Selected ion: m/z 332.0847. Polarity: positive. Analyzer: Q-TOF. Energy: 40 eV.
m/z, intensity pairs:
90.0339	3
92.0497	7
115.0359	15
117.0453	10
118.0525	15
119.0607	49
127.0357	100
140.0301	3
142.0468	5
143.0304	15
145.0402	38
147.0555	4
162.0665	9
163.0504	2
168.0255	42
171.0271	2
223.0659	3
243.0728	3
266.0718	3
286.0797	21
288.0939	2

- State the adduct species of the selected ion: [M+H]+
- What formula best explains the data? C16H11F2N3O3
- Enter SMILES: O=C(NC(C(=O)O)c1cc(F)ccc1F)c1ccc2[nH]ncc2c1
